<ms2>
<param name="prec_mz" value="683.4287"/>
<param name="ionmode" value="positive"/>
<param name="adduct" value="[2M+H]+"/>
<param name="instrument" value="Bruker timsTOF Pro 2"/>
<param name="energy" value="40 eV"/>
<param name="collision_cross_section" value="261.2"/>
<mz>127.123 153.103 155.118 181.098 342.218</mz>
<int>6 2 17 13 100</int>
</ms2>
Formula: C20H27N3O2
Fragments: 342.218 C20H28N3O2+; 181.098 C9H13N2O2+; 155.118 C8H15N2O+
Smiles: CC1(CNC(=O)N2CC(=O)NC3CCCCC32)Cc2ccccc2C1
